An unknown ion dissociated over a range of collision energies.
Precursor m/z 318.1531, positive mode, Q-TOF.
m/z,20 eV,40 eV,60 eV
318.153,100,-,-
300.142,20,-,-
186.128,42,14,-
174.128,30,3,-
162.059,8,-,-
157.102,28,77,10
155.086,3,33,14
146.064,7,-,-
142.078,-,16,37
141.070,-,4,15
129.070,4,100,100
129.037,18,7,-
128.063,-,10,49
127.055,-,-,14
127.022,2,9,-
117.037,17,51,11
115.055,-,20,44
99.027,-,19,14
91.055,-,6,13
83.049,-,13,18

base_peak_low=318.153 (C18H24NO2S+); base_peak_high=129.070 (C10H9+)
ADDUCT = [M+H]+
FRAGMENTS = 300.142 C18H22NOS+, 186.128 C13H16N+, 174.128 C12H16N+, 157.102 C12H13+, 155.086 C12H11+, 142.078 C11H10+, 141.070 C11H9+, 129.070 C10H9+
FORMULA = C18H23NO2S
SMILES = O=C(NCC1C2CCc3ccccc3C21)C1(O)CCSCC1
NAME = N-({1H,1aH,2H,3H,7bH-cyclopropa[a]naphthalen-1-yl}methyl)-4-hydroxythiane-4-carboxamide
